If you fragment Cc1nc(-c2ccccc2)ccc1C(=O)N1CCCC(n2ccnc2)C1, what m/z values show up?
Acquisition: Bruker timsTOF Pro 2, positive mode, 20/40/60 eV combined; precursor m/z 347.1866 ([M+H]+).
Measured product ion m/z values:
High, above 30% of base peak at m/z 168.0810,196.0760,347.1867.
Mid, 5-30% at m/z 141.0702,151.0544,153.0577,167.0732,279.1495.
Low, below 5% at m/z 115.0546,128.0625.
